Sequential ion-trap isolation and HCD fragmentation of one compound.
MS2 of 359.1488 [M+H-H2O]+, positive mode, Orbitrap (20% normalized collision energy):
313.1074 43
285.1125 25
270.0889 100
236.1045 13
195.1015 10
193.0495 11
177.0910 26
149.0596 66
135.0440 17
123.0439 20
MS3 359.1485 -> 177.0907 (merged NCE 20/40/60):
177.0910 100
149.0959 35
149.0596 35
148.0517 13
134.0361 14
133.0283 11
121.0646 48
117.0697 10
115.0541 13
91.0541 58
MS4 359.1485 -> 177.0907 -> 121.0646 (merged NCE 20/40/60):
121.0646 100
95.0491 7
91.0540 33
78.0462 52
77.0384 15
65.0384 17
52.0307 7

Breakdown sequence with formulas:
C20H23O6+ -(C9H10O4)-> C11H13O2+ -(C3H4O)-> C8H9O+
State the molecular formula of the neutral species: C20H24O7
Translate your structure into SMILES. CCOC(=O)C(Oc1ccccc1OC)C(O)c1ccc(OC)c(OC)c1
